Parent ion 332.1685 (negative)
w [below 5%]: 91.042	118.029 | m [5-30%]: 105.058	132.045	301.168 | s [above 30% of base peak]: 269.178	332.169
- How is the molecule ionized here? [M-H]-
- Based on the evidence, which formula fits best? C19H27NO2S
- Groups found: amide, benzene ring
- Give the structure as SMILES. C[S+]([O-])Cc1cccc(NC(=O)C2CCC3CCCCC3C2)c1
- MS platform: Orbitrap ID-X
- Which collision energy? merged NCE 20/30/60
